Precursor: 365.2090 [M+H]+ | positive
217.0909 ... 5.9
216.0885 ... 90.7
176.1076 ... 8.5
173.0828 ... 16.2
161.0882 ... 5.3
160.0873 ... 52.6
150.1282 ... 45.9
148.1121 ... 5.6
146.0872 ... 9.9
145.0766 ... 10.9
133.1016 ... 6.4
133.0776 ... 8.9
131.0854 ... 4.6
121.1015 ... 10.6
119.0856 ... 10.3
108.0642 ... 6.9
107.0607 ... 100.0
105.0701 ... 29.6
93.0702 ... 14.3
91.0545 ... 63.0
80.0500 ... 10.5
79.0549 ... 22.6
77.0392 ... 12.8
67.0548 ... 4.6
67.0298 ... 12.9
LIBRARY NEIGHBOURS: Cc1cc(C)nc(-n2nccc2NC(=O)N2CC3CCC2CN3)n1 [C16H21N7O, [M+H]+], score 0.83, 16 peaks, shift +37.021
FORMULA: C20H24N6O
SMILES: Cc1cc(C)nc(-n2nccc2NC(=O)N2CC3C4C=CC(CC4)C3C2)n1
INSTRUMENT: Bruker timsTOF Pro 2
COLLISION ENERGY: 60 eV
CCS: 189.9
